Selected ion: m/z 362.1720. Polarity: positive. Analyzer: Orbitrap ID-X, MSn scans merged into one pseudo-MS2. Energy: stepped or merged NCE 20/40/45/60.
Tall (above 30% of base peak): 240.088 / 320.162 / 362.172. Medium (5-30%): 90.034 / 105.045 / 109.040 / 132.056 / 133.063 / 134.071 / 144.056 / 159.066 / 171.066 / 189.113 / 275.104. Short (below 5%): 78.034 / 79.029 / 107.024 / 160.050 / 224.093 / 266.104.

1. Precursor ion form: [M+H]+
2. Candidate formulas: C19H19N7O (-1.1 ppm), C21H22F3NO (-1.7 ppm), C16H28FN3OS2 (-2.9 ppm), C10H27N5O7S (+4.4 ppm); 32 CHNOPSFCl formulas within 5 ppm
3. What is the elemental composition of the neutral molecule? C19H19N7O
4. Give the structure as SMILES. CCn1cc(C2CC(=O)Nc3c2c(C)nn3-c2nc3ccccc3[nH]2)cn1
5. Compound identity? 1-(1H-1,3-BENZODIAZOL-2-YL)-4-(1-ETHYL-1H-PYRAZOL-4-YL)-3-METHYL-1H,4H,5H,6H,7H-PYRAZOLO[3,4-B]PYRIDIN-6-ONE
